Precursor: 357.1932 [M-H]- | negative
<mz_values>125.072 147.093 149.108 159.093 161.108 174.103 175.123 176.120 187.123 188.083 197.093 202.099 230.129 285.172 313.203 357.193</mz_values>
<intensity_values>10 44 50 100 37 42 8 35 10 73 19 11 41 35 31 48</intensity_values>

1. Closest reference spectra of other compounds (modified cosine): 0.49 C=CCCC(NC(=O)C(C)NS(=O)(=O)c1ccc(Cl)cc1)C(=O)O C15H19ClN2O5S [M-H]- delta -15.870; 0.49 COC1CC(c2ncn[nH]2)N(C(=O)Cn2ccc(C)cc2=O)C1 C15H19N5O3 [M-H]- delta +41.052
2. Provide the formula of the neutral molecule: C19H26N4O3
3. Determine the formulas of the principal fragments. 188.083 C10H10N3O-, 159.093 C10H11N2-, 149.108 C9H13N2-
4. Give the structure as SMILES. C1(N2C(C(=O)O)CCC2C(=O)N2CCc3nc(C(C)C)ncc3C2)CC1
5. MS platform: Bruker timsTOF Pro 2
6. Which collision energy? 40 eV
7. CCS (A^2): 190.2
